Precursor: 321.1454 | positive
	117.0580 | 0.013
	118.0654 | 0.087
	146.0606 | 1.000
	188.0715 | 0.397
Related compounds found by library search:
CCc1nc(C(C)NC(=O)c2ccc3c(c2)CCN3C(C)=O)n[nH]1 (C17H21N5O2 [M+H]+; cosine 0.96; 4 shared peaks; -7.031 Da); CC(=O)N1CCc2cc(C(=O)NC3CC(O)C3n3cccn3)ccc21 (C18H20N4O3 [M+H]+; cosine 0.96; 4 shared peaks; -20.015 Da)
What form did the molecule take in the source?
[M+H]+
Neutral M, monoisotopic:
320.1372
Proposed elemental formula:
C16H20N2O5
Write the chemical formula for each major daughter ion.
188.0715 C11H10NO2+, 146.0606 C9H8NO+, 118.0654 C8H8N+
Canonical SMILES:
COCCN(CC(=O)O)C(=O)c1ccc2c(c1)CCN2C(C)=O
MS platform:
Bruker timsTOF Pro 2
Collision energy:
40 eV
Collision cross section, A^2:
175.1
